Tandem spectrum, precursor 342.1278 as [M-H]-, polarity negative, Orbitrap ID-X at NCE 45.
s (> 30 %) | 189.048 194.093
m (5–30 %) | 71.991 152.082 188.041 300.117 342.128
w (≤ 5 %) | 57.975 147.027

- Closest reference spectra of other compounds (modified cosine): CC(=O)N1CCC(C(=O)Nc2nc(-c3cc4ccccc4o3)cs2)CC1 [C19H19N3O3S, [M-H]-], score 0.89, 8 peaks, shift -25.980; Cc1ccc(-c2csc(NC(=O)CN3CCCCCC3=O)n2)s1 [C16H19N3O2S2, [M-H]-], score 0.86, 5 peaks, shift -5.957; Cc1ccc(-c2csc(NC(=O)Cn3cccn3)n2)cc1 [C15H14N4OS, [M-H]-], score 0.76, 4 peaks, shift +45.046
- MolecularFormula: C18H21N3O2S
- Fragment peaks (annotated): 300.117 C16H18N3OS-, 189.048 C10H9N2S-, 188.041 C10H8N2S-
- What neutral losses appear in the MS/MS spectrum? C2H2O (ketene) to 300.117
- Assigned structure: CC(=O)N1CCC(C(=O)Nc2nc(-c3ccccc3C)cs2)CC1
